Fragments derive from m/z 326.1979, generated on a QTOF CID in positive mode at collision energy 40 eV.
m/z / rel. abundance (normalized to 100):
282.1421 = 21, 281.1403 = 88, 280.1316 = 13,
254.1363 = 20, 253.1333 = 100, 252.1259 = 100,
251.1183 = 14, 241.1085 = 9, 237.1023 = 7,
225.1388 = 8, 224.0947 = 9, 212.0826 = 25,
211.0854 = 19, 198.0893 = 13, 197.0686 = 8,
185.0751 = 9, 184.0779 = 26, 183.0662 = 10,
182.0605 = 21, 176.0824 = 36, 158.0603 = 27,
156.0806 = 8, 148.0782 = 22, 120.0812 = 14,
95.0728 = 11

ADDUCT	[M+H]+
PRECURSOR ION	C18H24N5O+
NEUTRAL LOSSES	C2H7N (dimethylamine or ethylamine) to 281.1403
FORMULA	C18H23N5O
RDBE	10
NAME	N-{3-[(dimethylamino)methyl]phenyl}-6-(pyrrolidin-1-yl)pyridazine-3-carboxamide
SMILES	n1nc(N2CCCC2)ccc1C(=O)Nc1cccc(CN(C)C)c1
